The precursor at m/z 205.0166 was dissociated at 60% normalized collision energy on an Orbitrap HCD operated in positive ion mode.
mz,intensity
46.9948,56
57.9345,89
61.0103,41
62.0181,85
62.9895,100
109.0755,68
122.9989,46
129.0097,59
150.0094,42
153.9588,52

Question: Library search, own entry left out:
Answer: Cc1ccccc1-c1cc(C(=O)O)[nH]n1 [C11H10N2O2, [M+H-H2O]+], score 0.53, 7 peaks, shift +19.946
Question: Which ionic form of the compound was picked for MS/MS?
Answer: [M+H-H2O]+
Question: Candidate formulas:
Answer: C7H10O6S (+0.4 ppm), C10H7ClN2O2 (+1.3 ppm), C9H7N2O3P (+2.1 ppm), C7H8ClFN2O3 (-3.9 ppm), C8H3FN4O3 (+4.4 ppm); 9 CHNOPSFCl formulas within 5 ppm
Question: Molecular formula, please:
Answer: C10H7ClN2O2
Question: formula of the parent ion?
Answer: C10H6ClN2O+
Question: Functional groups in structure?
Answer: carboxylic acid; benzene ring; pyrazole; aryl chloride
Question: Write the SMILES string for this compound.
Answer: O=C(O)c1cn[nH]c1-c1cccc(Cl)c1
